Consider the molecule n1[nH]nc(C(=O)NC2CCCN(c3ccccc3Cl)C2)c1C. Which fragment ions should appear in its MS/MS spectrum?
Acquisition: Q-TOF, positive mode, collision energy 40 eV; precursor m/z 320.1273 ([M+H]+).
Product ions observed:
Intense, over 30%: 194.0737 | Moderate, 5 to 30%: 130.0653 138.0107 140.0264 152.0264 153.0336 159.1043 166.0421 192.0580 | Faint, up to 5%: 84.0813 110.0355 111.0000 118.0653 144.0815 158.0971 164.0261 193.1090
Ion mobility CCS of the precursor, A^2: 172.2
